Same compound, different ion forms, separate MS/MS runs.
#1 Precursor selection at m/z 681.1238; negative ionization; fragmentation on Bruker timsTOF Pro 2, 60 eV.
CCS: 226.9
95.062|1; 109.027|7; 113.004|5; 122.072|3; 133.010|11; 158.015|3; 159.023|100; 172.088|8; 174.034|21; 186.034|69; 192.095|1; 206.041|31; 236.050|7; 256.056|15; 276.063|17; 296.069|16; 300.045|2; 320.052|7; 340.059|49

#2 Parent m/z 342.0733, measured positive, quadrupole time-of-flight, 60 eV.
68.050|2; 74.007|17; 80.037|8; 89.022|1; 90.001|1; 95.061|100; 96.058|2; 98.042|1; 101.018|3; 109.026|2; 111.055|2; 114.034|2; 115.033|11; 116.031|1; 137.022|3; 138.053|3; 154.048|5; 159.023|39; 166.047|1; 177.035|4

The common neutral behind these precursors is 341.0655 from 681.1238 as [2M-H]-, 341.0660 from 342.0733 as [M+H]+.
- Formula: C11H14F3N3O4S
- Note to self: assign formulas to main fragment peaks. from the [2M-H]- precursor, 236.050 C10H10N3O2S-; 186.034 C6H8N3O2S-; 174.034 C5H8N3O2S-; 159.023 C5H7N2O2S-; 133.010 C5H3F2O2-
- Suggested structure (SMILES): OC(=O)C1CN(S(=O)(=O)c2cn(C)c(C)n2)CC1C(F)(F)F
- Name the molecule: (3S,4S)-1-[(1,2-dimethyl-1H-imidazol-4-yl)sulfonyl]-4-(trifluoromethyl)pyrrolidine-3-carboxylic acid
